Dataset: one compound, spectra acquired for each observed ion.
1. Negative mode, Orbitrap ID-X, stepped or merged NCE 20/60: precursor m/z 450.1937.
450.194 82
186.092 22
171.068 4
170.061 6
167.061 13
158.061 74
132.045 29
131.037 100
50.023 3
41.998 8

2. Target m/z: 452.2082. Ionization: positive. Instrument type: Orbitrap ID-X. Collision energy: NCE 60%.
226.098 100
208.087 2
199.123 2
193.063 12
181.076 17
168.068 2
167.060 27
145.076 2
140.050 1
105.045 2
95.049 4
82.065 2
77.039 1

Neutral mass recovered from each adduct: 451.2010 from 450.1937 as [M-H]-, 451.2009 from 452.2082 as [M+H]+.
- Give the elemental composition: C27H25N5O2
- What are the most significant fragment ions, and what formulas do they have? from the [M+H]+ precursor, 226.098 C13H12N3O+; 193.063 C12H7N3+; 181.076 C12H9N2+; 167.060 C11H7N2+; 95.049 C6H7O+
- Propose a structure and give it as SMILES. Cc1nn(-c2ccccc2)c2nc(C(=O)N3CCC(C4C(=O)Nc5ccccc54)CC3)ccc12
